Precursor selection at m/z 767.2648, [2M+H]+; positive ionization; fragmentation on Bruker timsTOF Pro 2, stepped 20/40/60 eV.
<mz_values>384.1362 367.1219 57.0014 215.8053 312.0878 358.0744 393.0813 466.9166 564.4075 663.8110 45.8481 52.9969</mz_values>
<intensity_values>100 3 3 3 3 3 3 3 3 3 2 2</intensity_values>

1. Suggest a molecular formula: C20H21N3O3S
2. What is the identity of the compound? N-[3-(3,5-dimethyl-1H-pyrazol-1-yl)phenyl]-5-methanesulfonyl-2-methylbenzamide
3. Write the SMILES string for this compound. Cc1cc(C)n(-c2cccc(NC(=O)c3cc(S(C)(=O)=O)ccc3C)c2)n1
